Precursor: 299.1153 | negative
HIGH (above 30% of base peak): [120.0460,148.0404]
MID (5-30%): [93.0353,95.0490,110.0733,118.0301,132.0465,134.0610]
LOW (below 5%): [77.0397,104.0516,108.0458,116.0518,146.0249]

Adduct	[M-H]-
Neutral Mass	300.1222
Formula	C15H16N4O3
Fragments	148.0404 C8H6NO2-, 120.0460 C7H6NO-, 118.0301 C7H4NO-
Smiles	Cc1cc(NC(=O)CN2C(=O)COc3ccccc32)n(C)n1
Instrument	Bruker timsTOF Pro 2
Collision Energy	40 eV
Ccs	171.8
